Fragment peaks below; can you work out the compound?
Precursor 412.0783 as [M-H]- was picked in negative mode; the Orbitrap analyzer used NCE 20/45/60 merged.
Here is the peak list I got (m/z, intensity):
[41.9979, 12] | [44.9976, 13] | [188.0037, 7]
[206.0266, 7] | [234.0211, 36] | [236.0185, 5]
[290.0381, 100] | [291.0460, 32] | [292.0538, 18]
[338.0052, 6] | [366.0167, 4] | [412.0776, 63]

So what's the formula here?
C20H19N3O3S2
Compound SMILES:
CC(C)(C)S(=O)(=O)c1cc2c(Nc3ccc4scnc4c3)ccnc2cc1O
